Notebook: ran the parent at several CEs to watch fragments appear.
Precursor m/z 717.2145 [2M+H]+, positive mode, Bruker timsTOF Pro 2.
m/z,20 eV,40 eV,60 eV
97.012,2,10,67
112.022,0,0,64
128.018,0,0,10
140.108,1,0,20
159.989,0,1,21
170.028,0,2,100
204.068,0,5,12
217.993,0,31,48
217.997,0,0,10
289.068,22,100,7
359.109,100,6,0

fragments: 359.109 C15H23N2O4S2+; 289.068 C11H17N2O3S2+; 204.068 C8H14NO3S+; 159.989 C5H6NOS2+; 140.108 C8H14NO+; 112.022 C5H6NS+; 97.012 C5H5S+
formula: C15H22N2O4S2
smiles: CC(=O)NCc1ccc(S(=O)(=O)N(CC2CCOC2)C2CC2)s1
